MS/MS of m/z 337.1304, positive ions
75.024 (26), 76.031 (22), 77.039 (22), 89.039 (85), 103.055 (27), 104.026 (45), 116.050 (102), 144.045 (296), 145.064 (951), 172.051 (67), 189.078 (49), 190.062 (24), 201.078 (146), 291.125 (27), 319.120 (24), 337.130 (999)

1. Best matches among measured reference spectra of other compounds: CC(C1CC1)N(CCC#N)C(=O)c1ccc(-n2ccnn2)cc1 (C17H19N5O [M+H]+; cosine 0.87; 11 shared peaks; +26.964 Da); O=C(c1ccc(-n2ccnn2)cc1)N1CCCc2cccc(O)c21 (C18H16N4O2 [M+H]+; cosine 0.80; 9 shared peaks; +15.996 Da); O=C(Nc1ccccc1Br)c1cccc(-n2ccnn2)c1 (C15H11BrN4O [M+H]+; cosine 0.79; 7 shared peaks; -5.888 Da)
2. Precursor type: [M+H]+
3. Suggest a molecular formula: C18H16N4O3
4. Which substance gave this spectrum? 2-phenyl-3-{[4-(1H-1,2,3-triazol-1-yl)phenyl]formamido}propanoic acid
5. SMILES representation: n1ccn(-c2ccc(C(=O)NCC(C(=O)O)c3ccccc3)cc2)n1
6. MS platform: Bruker timsTOF Pro 2
7. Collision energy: stepped 20/40/60 eV
8. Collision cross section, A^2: 193.5
